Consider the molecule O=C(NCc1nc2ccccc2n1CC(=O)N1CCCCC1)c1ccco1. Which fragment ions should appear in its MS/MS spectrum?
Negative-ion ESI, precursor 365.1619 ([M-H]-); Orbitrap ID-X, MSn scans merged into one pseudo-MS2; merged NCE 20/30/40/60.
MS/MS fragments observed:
Large: [142.041 [C8H4N3-] 212.046 [C11H6N3O2-] 365.161 [C20H21N4O3-] 280.072 [C15H10N3O3-] 168.057 [C10H6N3-]]
Medium: [144.056 117.046 [C7H5N2-] 41.998 [CNO-] 297.136 [C16H17N4O2-] 67.019 [C4H3O-] 252.078 [C14H10N3O2-] 115.030 [C7H3N2-]]
